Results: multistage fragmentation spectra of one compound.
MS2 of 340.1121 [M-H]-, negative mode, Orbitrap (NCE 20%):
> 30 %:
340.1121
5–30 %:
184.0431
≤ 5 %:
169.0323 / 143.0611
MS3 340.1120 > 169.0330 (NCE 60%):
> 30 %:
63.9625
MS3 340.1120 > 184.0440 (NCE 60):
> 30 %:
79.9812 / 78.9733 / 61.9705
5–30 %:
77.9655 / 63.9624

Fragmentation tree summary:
C18H18N3O2S- -(C10H9N3)-> C8H9O2S-
C18H18N3O2S- -(C10H8N2)-> C8H10NO2S-
formula: C18H19N3O2S
smiles: Cc1ccc(C)c(S(=O)(=O)N2CC(c3nc4ccccc4[nH]3)C2)c1
